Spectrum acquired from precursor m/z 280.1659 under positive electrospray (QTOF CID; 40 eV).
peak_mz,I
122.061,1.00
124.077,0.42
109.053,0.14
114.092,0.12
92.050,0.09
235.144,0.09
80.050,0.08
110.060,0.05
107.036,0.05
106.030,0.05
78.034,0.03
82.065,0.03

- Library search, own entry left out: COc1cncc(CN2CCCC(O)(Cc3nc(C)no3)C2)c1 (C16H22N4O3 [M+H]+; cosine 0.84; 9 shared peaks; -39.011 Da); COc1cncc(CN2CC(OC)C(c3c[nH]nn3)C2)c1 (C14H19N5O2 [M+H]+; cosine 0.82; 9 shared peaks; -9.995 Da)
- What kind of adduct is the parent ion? [M+H]+
- Which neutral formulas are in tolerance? C14H21N3O3 (+1.2 ppm), C8H22N7O2P (+4.9 ppm), C12H20F3N3O (+9.9 ppm); 11 CHNOPSFCl formulas within 10 ppm
- Formula: C14H21N3O3
- Annotate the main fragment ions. 235.144 C13H19N2O2+; 124.077 C7H10NO+; 122.061 C7H8NO+; 114.092 C6H12NO+; 110.060 C6H8NO+; 109.053 C6H7NO+; 92.050 C6H6N+; 80.050 C5H6N+
- What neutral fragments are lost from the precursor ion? CH3NO (formamide (or NH3 + CO)) to 235.144
- Predicted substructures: amide, methoxy, tertiary amine, pyridine, pyrrolidine
- SMILES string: COCC1(C(N)=O)CCCN1Cc1cncc(OC)c1
